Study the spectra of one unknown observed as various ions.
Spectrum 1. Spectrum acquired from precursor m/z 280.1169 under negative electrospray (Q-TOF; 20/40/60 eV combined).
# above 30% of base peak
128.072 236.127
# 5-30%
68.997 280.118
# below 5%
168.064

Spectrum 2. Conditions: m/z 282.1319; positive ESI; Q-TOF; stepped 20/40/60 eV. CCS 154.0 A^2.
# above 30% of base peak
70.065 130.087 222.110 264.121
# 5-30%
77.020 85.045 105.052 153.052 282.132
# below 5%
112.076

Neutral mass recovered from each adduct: 281.1242 from 280.1169 as [M-H]-, 281.1246 from 282.1319 as [M+H]+.
Neutral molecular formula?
C12H18F3NO3
What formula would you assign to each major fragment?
from the [M-H]- precursor, 236.127 C11H17F3NO-, 128.072 C6H10NO2-, 68.997 CF3-
Molecular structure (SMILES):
CC(C)(CC(=O)N1CCCC1CC(=O)O)C(F)(F)F
